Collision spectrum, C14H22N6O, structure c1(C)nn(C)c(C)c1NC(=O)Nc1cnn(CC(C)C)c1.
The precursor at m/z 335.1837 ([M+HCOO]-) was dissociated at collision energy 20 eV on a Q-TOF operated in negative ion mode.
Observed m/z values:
289.1785	100
164.0832	41
150.0676	18
138.1036	12
